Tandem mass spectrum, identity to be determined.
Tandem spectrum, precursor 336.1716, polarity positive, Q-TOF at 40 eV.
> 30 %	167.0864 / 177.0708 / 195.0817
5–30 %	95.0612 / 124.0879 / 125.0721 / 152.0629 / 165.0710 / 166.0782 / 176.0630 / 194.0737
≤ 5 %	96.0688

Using [M+H]+, the arithmetic 336.1716 - 1.0073 gives 335.1643 Da for M.
Tolerance 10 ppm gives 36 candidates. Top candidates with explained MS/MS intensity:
C11H23FN7O2P +2.5 ppm, 96%
C20H21N3O2 +2.8 ppm, 100%
C10H19F2N9O2 +4.0 ppm, 96%
C12H25N5O4S +4.8 ppm, 77%
C13H18FN9O +7.4 ppm, 100%
Fragment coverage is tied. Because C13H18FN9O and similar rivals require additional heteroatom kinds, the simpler C20H21N3O2 is chosen (+2.8 ppm; RDBE 12).
The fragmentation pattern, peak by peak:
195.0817 C14H11O+, loss of C6H11N3O
177.0708 C14H9+, loss of C6H13N3O2
167.0864 C13H11+, loss of C7H11N3O2
165.0710 C13H9+, loss of C7H13N3O2
152.0629 C12H8+, loss of C8H14N3O2
Which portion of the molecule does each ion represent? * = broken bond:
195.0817 *C(=O)C1CC1c1ccc2ccccc2c1
167.0864 *C1CC1c1ccc2ccccc2c1
165.0710 *C1CC1c1ccc2ccccc2c1
152.0629 *CC(*)c1ccc2ccccc2c1
Candidate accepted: Cn1nccc1C(CO)NC(=O)C1CC1c1ccc2ccccc2c1, C20H21N3O2.
